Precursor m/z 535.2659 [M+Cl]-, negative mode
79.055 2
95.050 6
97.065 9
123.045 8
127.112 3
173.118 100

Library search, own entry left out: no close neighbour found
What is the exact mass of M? 500.2985
Formula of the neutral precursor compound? C26H44O9
Any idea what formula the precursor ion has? C26H44ClO9-
Major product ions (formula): 173.118 C9H17O3-, 127.112 C8H15O-, 123.045 C7H7O2-, 97.065 C6H9O-, 95.050 C6H7O-
Biosynthetic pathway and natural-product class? Polyketides > Linear polyketides
What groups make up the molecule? carboxylic acid; ester; alcohol; epoxide; long alkyl chain
Structure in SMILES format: CC(=CC(=O)OCCCCCCCCC(=O)O)CC1OCC(CC2OC2C(C)C(C)O)C(O)C1O
Compound: Mupirocin
Most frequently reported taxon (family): Pseudomonadaceae
Instrument: Orbitrap ID-X
Energy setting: NCE 60
